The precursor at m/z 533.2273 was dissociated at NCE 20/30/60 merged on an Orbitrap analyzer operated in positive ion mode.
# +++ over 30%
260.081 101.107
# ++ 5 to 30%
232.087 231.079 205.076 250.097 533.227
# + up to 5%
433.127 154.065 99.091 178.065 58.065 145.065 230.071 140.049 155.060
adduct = [M+H]+
precursor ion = C29H28F3N6O+
fragments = 433.127 C24H16F3N4O+; 260.081 C16H10N3O+; 232.087 C15H10N3+; 101.107 C5H13N2+
formula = C29H27F3N6O
groups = amide; tertiary amine; benzene ring; piperazine; imidazole; trifluoromethyl; alkyne
name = Ponatinib
smiles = Cc1ccc(C(=O)Nc2ccc(CN3CCN(C)CC3)c(C(F)(F)F)c2)cc1C#Cc1cnc2cccnn12
